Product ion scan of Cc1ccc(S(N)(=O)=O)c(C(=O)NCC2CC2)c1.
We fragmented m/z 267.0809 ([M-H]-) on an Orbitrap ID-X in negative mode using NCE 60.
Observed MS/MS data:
intense, 30-100%: [61.970 [NOS-] 79.981 [H2NO2S-]]
moderate, 5-30%: [63.962 [O2S-] 78.973 [HNO2S-]]
